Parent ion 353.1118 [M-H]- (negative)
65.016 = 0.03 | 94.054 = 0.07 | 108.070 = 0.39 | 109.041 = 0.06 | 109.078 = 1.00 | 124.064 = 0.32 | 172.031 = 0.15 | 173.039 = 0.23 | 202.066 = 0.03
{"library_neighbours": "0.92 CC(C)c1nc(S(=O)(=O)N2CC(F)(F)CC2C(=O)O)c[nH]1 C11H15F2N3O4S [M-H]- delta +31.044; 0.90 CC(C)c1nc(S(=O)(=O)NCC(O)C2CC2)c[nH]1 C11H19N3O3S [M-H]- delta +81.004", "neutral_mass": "354.1184", "formula": "C15H22N4O2S2", "fragments": "173.039 C6H9N2O2S-; 172.031 C6H8N2O2S-; 109.078 C6H9N2-; 108.070 C6H8N2-; 94.054 C5H6N2-", "smiles": "Cc1nc2c(s1)C(N(C)S(=O)(=O)c1c[nH]c(C(C)C)n1)CCC2", "instrument": "Bruker timsTOF Pro 2", "collision_energy": "40 eV", "ccs": "182.4"}
